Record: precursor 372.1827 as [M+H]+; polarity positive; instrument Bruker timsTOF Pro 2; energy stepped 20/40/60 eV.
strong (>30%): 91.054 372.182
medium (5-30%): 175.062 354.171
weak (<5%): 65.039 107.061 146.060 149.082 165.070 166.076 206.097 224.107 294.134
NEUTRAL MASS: 371.1746
PRECURSOR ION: C22H22N5O+
FRAGMENTS: 354.171 C22H20N5+, 224.107 C15H14NO+, 175.062 C8H7N4O+, 91.054 C7H7+
NEUTRAL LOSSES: H2O (water) to 354.171
DIAGNOSTIC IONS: 91.054 = benzyl/tropylium
FORMULA: C22H21N5O
RDBE: 15
GROUPS: amide, benzene ring, pyrimidine
SMILES: c12nc(C)cc(C)n1nc(C(=O)N(Cc1ccccc1)c1cccc(C)c1)n2
